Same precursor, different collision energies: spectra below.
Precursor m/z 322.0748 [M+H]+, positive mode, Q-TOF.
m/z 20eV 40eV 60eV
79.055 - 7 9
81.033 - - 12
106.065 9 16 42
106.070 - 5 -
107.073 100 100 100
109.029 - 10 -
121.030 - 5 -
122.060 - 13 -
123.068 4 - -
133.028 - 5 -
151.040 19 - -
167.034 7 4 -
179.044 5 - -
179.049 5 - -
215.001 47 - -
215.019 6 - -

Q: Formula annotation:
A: C15H15NO5S
Q: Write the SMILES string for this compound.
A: Cc1cccc(NS(=O)(=O)c2ccc(OCC(=O)O)cc2)c1
